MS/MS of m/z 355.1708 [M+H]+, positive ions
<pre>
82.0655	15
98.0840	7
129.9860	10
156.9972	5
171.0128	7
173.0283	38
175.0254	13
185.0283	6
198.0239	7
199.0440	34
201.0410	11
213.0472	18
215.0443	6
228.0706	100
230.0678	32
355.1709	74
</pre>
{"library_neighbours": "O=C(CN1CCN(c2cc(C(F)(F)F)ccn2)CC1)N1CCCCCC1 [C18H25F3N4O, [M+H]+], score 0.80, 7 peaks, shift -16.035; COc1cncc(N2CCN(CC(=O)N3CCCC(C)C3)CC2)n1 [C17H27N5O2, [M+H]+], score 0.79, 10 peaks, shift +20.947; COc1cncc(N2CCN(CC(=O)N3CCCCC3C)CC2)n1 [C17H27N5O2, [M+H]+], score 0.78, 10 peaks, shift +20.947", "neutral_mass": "354.1623", "candidate_formulas": "C14H24F6O3 (+1.6 ppm), C16H29Cl2FN2O (-1.6 ppm), C18H22N6S (+2.4 ppm), C17H24ClFN4O (+3.5 ppm), C13H28FN4O2PS (-5.5 ppm); 59 CHNOPSFCl formulas within 10 ppm", "formula": "C17H24ClFN4O", "fragments": "228.0706 C10H12ClFN3+, 199.0440 C9H9ClFN2+, 173.0283 C7H7ClFN2+, 129.9860 C5H2ClFN+, 82.0655 C5H8N+", "rdbe": "7", "smiles": "CC1CCCCN1C(=O)CN1CCN(c2ncc(Cl)cc2F)CC1", "instrument": "Bruker timsTOF Pro 2", "collision_energy": "stepped 20/40/60 eV", "ccs": "189.4"}
